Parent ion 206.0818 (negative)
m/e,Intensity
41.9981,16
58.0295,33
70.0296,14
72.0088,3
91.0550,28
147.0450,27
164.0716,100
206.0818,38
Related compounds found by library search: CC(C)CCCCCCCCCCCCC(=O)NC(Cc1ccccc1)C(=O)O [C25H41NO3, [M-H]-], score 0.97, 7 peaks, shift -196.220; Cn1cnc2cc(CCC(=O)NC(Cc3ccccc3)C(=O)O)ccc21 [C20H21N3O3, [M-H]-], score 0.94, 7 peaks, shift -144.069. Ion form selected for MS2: [M-H]-. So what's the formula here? C11H13NO3. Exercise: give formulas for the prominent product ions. 164.0716 C9H10NO2-, 147.0450 C9H7O2-, 91.0550 C7H7-, 58.0295 C2H4NO-, 41.9981 CNO-. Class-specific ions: 41.9981 = cyanate. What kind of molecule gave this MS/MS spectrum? Organic acids and derivatives > Carboxylic acids and derivatives > Amino acids, peptides, and analogues. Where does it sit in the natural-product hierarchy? Amino acids and Peptides; Small peptides; Dipeptides. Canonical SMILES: CC(=O)NC(Cc1ccccc1)C(=O)O. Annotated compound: N-Acetyl-L-phenylalanine. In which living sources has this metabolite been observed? Caenorhabditis elegans. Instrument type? Orbitrap ID-X. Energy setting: merged NCE 20/30/60.
